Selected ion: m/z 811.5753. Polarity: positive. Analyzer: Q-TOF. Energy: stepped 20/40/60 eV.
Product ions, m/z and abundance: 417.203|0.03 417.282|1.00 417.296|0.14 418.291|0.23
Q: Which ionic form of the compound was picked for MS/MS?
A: [2M+Na]+
Q: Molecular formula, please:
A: C21H38N4O3
